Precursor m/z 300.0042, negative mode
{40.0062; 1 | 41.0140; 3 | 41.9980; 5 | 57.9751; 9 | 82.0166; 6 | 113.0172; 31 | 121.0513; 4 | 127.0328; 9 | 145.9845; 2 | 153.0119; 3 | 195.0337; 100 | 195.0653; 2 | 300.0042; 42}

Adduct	[M-H]-
Formula	C9H11N5OS3
Name	2-[(1-methyl-1H-imidazol-2-yl)sulfanyl]-N-[5-(methylsulfanyl)-1,3,4-thiadiazol-2-yl]acetamide
Smiles	CSc1nnc(NC(=O)CSc2nccn2C)s1
Instrument	Orbitrap ID-X
Collision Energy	stepped or merged NCE 20/30/60
